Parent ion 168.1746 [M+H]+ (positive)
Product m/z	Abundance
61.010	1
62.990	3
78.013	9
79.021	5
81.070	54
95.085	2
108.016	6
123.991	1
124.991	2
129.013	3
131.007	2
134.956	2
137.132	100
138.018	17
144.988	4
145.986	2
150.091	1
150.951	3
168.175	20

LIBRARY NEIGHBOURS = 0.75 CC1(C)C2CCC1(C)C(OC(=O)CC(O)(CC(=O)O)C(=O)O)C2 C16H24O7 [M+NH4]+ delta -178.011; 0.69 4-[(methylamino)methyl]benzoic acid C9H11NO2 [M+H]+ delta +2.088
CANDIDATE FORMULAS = C11H21N (-0.5 ppm)
FORMULA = C11H21N
PRECURSOR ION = C11H22N+
FRAGMENTS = 137.132 C10H17+, 81.070 C6H9+
NEUTRAL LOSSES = CH5N (methylamine) to 137.132
CLASS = Prenol lipids / Monoterpenoids
SMILES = CNC1(C)C2CCC(C2)C1(C)C
NAME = N,2,3,3-tetramethylbicyclo[2.2.1]heptan-2-amine
REPORTED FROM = Wettsteinia inversa
INSTRUMENT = Orbitrap ID-X
COLLISION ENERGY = NCE 15%
